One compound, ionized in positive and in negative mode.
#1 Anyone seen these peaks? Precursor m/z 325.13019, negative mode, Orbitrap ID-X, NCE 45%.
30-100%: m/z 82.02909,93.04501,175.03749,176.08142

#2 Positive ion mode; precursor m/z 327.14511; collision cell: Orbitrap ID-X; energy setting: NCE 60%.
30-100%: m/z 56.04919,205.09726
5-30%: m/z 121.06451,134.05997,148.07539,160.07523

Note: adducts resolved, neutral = 326.1375 from 325.13019 as [M-H]-; 326.1378 from 327.14511 as [M+H]+.
{"formula": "C17H18N4O3", "smiles": "COc1ccccc1N1CCN(CC(=O)Nc2cccnc2)C1=O"}
